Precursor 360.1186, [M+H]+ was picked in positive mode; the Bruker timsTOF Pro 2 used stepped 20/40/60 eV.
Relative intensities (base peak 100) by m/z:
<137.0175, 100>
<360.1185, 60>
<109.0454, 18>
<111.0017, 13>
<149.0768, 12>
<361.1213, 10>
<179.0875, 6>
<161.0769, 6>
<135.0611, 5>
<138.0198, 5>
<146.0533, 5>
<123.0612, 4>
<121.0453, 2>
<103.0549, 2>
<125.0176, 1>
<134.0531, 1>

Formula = C18H18FN3O2S
Smiles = O=C(NCc1cn2ccsc2n1)C1(c2cccc(F)c2)CCOCC1
